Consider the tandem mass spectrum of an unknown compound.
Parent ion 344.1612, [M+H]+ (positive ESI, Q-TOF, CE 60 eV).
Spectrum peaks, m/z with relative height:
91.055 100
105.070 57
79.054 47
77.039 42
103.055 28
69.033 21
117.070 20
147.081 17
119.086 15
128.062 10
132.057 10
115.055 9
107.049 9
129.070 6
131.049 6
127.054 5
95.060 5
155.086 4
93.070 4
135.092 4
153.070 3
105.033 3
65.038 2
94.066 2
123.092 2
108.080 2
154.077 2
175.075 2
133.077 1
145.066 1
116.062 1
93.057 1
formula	C18H21N3O4
smiles	Cc1nnc(C2CN(C(=O)c3cc(C4CC4)oc3C3CC3)CCO2)o1
